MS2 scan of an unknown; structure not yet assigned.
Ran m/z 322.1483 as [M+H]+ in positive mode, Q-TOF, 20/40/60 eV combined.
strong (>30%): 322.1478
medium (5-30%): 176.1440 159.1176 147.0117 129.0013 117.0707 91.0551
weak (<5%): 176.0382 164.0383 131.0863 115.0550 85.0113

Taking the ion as [M+H]+, the neutral mass is 322.1483 - 1.0073 = 321.1410 Da.
There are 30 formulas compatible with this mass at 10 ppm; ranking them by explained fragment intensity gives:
C17H23NO3S +3.6 ppm, 100%
C17H21ClFN3 +0.7 ppm, 89%
C15H17F2N5O +2.8 ppm, 89%
C12H21F2N5OS -7.7 ppm, 88%
C12H18F3N5O2 -0.7 ppm, 86%
m/z 129.0013 fits C17H23NO3S (as C5H5O2S+) and rules out C17H21ClFN3.
The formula C17H23NO3S best accounts for the observed fragments, at +3.6 ppm and RDBE 7.
Fragments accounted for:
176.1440 C12H18N+, loss of C5H6O3S
147.0117 C5H7O3S+, loss of C12H17N
129.0013 C5H5O2S+, loss of C12H19NO
117.0707 C9H9+, loss of C8H15NO3S
91.0551 C7H7+, loss of C10H17NO3S; benzyl/tropylium
Observed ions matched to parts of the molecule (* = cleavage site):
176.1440 *N1CCCC1CCc1ccccc1
147.0117 *C(=O)C1CCS(=O)(=O)C1
117.0707 *C(*)CCc1ccccc1
91.0551 *Cc1ccccc1
The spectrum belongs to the C17H23NO3S compound C1CCC(CCc2ccccc2)N1C(=O)C1CCS(=O)(=O)C1.
